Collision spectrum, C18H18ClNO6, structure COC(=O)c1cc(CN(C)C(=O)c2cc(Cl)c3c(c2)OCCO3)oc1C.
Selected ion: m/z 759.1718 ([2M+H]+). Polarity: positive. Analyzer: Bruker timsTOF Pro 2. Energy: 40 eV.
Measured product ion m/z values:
Mass	RelativeIntensity %
121.029	4
153.055	100
183.021	26
197.000	73
228.043	45
240.043	19
380.090	24
